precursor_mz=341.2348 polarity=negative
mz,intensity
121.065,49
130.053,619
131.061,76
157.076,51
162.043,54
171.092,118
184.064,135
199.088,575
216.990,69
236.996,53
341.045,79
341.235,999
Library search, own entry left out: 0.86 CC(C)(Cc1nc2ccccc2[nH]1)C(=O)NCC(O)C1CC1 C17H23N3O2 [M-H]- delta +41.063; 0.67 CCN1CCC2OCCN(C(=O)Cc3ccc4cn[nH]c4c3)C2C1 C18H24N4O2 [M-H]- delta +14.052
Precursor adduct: [M-H]-
What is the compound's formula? C20H30N4O
Which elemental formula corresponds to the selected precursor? C20H29N4O-
Major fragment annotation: 199.088 C12H11N2O-; 184.064 C11H8N2O-; 171.092 C11H11N2-; 157.076 C10H9N2-; 131.061 C8H7N2-; 130.053 C8H6N2-; 121.065 C8H9O-
Compound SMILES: c12ccccc1nc(CC(C)(C)C(=O)N1CCC(CN(C)C)CC1)[nH]2
MS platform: Orbitrap ID-X
CE: stepped or merged NCE 20/45/60
